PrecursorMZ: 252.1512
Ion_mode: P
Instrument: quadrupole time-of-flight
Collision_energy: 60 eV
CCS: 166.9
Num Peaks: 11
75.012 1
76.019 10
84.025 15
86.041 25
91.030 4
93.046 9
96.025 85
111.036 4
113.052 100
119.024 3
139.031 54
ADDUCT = [M+H]+
FORMULA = C13H18FN3O
SMILES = O=C(Nc1cncc(F)c1)NC1CCCCCC1
NAME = 1-cycloheptyl-3-(5-fluoropyridin-3-yl)urea
